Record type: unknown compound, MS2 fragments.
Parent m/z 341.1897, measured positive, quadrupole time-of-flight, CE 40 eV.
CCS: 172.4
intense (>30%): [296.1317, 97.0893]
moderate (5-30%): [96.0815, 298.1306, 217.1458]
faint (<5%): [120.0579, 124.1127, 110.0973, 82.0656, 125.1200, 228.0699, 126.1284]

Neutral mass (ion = [M+H]+): 341.1897 - 1.0073 = 340.1824 Da.
Of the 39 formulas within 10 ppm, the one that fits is C17H28N2O3S (+1.1 ppm, RDBE 5).
The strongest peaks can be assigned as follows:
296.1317 C15H22NO3S+, loss of dimethylamine or ethylamine (C2H7N)
217.1458 C14H19NO+, loss of C3H10NO2S
124.1127 C8H14N+, loss of C9H15NO3S
120.0579 C8H8O+, loss of C9H21N2O2S
110.0973 C7H12N+, loss of C10H17NO3S
97.0893 C6H11N+, loss of C11H18NO3S
96.0815 C6H10N+, loss of C11H19NO3S
Likely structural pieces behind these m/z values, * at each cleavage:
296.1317 *CC1CCN(CCOc2cccc(S(C)(=O)=O)c2)CC1
217.1458 *CC1CCN(CCOc2cccc(*)c2)CC1
124.1127 *CCN1CCC(C*)CC1
120.0579 *CCOc1cccc(*)c1
Pretty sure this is CN(C)CC1CCN(CCOc2cccc(S(C)(=O)=O)c2)CC1 - formula checks out as C17H28N2O3S.
